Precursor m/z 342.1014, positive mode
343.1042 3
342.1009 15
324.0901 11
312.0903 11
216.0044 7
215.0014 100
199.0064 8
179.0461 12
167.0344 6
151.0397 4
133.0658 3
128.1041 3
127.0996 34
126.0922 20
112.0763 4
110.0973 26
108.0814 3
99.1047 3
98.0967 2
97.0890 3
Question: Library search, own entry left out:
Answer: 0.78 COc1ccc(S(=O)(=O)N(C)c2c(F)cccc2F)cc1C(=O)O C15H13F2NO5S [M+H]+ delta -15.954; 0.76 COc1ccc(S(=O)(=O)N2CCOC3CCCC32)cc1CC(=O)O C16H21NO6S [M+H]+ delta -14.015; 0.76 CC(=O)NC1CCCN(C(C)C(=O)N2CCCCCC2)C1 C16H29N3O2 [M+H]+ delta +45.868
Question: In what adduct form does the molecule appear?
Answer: [M+H]+
Question: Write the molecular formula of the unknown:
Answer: C15H19NO6S
Question: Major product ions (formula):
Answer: 215.0014 C8H7O5S+; 127.0996 C7H13NO+; 110.0973 C7H12N+
Question: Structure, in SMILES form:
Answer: CC1(C)OCC2CC21NS(=O)(=O)c1ccc(OCC(=O)O)cc1
Question: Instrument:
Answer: Bruker timsTOF Pro 2
Question: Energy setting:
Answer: 20 eV
Question: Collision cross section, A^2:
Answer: 174.3
